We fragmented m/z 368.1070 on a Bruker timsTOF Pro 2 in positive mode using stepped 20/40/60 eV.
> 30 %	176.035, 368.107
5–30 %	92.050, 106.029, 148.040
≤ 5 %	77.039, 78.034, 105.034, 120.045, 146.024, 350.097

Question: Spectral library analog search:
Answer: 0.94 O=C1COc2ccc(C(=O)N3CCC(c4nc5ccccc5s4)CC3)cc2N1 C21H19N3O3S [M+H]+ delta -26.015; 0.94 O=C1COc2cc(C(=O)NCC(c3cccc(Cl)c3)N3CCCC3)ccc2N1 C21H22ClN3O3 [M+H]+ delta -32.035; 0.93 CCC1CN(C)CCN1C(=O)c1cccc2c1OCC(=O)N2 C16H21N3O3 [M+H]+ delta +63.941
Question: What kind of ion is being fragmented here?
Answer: [M+H]+
Question: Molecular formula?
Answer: C19H17N3O3S
Question: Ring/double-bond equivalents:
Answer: 13
Question: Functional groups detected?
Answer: amide, lactam, benzene ring, thiazole
Question: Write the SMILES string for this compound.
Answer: n1c(CCCNC(=O)c2ccc3c(c2)NC(=O)CO3)sc2ccccc12
